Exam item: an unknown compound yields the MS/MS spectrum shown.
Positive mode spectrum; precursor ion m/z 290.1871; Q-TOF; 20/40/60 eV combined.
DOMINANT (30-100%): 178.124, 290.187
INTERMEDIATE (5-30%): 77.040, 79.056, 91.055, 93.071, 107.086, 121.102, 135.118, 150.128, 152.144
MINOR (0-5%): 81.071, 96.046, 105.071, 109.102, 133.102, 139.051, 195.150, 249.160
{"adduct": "[M+H]+", "formula": "C16H23N3O2", "smiles": "c1(CNC(=O)N2CC3C4CCC(CC4)C3C2)cc(C)no1"}
